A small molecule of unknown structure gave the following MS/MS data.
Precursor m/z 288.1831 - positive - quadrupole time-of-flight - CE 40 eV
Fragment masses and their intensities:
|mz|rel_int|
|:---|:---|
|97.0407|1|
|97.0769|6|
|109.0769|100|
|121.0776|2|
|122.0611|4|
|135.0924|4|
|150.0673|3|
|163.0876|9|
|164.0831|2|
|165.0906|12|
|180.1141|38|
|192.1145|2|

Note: [M+H]+ assumed; M = 288.1831 - 1.0073 = 287.1758 Da.
Of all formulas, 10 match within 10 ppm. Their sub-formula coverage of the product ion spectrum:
C12H22FN5O2 +0.2 ppm, 91%
C13H26N3O2P -1.5 ppm, 91%
C15H21N5O +4.2 ppm, 100%
C12H25N5OS -7.5 ppm, 91%
With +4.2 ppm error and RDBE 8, C15H21N5O fits the fragments better than the alternatives.
Given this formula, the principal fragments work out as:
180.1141 C9H14N3O+, loss of C6H8N2
165.0906 C8H11N3O+, loss of C7H11N2
163.0876 C9H11N2O+, loss of C6H11N3
135.0924 C8H11N2+, loss of C7H11N3O
109.0769 C6H9N2+, loss of C9H13N3O
97.0769 C5H9N2+, loss of C10H13N3O
Give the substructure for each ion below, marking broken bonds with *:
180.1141 *NC(=O)c1cnc(C(C)(C)C)nc1
163.0876 *C(=O)c1cnc(C(C)(C)C)nc1
135.0924 *c1cnc(C(C)(C)C)nc1
109.0769 *Cc1c(C)n[nH]c1C
The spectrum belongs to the C15H21N5O compound Cc1n[nH]c(C)c1CNC(=O)c1cnc(C(C)(C)C)nc1.
